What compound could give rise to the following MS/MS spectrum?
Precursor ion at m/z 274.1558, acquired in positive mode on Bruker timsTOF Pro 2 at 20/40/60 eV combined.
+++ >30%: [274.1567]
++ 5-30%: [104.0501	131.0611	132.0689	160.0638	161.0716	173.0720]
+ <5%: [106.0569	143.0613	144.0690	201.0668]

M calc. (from [M+H]+): 274.1558 - 1.0073 = 273.1485 Da
My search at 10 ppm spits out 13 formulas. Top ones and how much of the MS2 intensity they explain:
C8H19N9S +0.4 ppm, 37%
C15H19N3O2 +2.9 ppm, 98%
C8H16FN9O +8.6 ppm, 87%
Unlike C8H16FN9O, C15H19N3O2 can explain m/z 201.0668, namely as C11H9N2O2+.
Best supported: C15H19N3O2, mass error +2.9 ppm, RDBE 8.
Sub-formulas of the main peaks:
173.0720 C10H9N2O+, loss of C5H11NO
161.0716 C9H9N2O+, loss of C6H11NO
160.0638 C9H8N2O+, loss of C6H12NO
132.0689 C8H8N2+, loss of C7H12NO2
131.0611 C8H7N2+, loss of C7H13NO2
In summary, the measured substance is c1nccn1-c1cccc(OCC(=O)N(CC)CC)c1, of composition C15H19N3O2.
